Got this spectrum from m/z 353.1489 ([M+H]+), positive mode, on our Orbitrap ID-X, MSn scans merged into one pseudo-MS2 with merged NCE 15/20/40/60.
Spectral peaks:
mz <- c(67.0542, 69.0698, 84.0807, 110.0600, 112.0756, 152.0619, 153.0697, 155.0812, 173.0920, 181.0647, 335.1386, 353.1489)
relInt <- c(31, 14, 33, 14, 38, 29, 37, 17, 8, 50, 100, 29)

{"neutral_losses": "H2O (water) to 335.1386", "formula": "C20H20N2O4", "smiles": "NC(=O)C1CCN(C(=O)c2ccccc2-c2ccccc2C(=O)O)CC1"}
